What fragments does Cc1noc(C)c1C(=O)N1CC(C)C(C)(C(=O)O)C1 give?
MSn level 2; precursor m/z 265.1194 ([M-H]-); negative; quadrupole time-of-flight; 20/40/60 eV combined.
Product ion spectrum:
[265.1196,601] [221.1295,1000]
[194.1183,28] [164.1076,27]
[152.0588,56] [151.0509,77]
[139.0513,61] [123.0319,27]
[109.0396,37] [96.0447,205]
Collision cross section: 163.1
